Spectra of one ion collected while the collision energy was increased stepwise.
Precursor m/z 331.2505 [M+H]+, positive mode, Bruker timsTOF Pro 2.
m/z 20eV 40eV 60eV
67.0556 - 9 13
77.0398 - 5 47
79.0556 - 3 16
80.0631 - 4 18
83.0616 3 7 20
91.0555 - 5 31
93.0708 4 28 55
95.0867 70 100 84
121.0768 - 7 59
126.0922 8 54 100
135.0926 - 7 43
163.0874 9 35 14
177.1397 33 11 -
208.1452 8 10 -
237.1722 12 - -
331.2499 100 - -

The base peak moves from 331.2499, C19H31N4O+, at the lowest energy to 126.0922, C7H12NO+, at the highest.
FORMULA	C19H30N4O
SMILES	CCN1C(=O)CCC(CNC(C2CC2)C2CC2)C1c1nccn1C
